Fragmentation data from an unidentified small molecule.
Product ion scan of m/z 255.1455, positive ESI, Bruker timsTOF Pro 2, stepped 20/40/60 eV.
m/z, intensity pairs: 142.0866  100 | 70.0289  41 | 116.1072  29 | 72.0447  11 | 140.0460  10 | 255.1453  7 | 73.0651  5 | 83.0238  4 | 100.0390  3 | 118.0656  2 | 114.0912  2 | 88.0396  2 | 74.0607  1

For [M+H]+ the neutral molecule weighs 255.1455 - 1.0073 = 254.1382.
Mass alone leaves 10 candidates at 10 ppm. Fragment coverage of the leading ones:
C11H18N4O3 +1.3 ppm, 100%
C9H20F2N4S +2.2 ppm, 46%
C6H19ClN8O +4.7 ppm, 28%
C9H23N2O4P -5.2 ppm, 28%
C9H15FN8 -8.4 ppm, 45%
Note: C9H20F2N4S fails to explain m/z 142.0866, but C11H18N4O3 accounts for it as C7H12NO2+.
Consensus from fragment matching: C11H18N4O3 (+1.3 ppm error, RDBE 5).
Taking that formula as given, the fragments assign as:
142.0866 C7H12NO2+, loss of C4H7N3O
140.0460 C5H6N3O2+, loss of C6H13NO
116.1072 C6H14NO+, loss of C5H5N3O2
100.0390 C4H6NO2+, loss of C7H13N3O
83.0238 C3H3N2O+, loss of C8H16N2O2
73.0651 C4H9O+, loss of C7H10N4O2
72.0447 C3H6NO+, loss of C8H13N3O2
70.0289 C3H4NO+, loss of C8H15N3O2
What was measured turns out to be CCC1CN(C(=O)NCc2nc(C)no2)CCO1, i.e. C11H18N4O3.
